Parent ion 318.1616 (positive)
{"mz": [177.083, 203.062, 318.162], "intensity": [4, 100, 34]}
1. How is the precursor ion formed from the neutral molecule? [M+H]+
2. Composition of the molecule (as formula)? C17H20FN3O2
3. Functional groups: amide; benzene ring; pyrazole; aryl fluoride
4. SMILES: Cc1c(C(=O)NCC2CCCOC2)cnn1-c1ccccc1F
5. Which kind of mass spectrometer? Bruker timsTOF Pro 2
6. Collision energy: 20 eV
7. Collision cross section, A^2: 176.8
